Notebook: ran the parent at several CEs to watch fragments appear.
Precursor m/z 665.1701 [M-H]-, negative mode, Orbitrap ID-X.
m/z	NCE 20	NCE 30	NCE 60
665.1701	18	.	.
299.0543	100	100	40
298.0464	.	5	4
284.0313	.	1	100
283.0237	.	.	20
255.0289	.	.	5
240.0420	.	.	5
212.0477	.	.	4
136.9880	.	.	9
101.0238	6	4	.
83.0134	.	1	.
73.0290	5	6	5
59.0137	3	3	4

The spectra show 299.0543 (C16H11O6-) as the strongest signal at low energy, with 284.0313 (C15H8O6-) taking its place at high energy.
- Fragment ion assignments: 299.0543 C16H11O6-, 284.0313 C15H8O6-, 283.0237 C15H7O6-
- Elemental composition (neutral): C30H34O17
- Molecule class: Flavonoids / Flavonoid glycosides
- Can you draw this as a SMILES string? COc1ccc(-c2cc(=O)c3c(O)cc(OC4OC(CO)C(O)C(O)C4OC4OC(COC(C)=O)C(O)C(O)C4O)c(O)c3o2)cc1
- What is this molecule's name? 7-[2-O-(6-O-Acetyl-beta-D-allopyranosyl)-beta-D-glucopyranosyloxy]-5,8-dihydroxy-4'-methoxyflavone
